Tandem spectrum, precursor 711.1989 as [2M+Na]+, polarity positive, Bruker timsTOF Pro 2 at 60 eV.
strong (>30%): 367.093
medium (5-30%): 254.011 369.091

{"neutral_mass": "344.1042", "formula": "C14H20N2O6S", "precursor_ion": "C28H40N4NaO12S2+", "rdbe": "6"}
